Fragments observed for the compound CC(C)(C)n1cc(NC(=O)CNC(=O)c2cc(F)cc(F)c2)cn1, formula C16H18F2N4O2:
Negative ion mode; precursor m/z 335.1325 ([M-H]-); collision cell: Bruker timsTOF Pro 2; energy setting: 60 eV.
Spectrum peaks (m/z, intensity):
73.008 = 24 C6H-; 81.033 = 22; 93.015 = 100 C6H2F-; 108.021 = 28 C4H2N3O-; 112.020 = 5; 113.021 = 56 C6H3F2-; 132.025 = 10 C8H3FN-; 152.031 = 5 C8H4F2N-
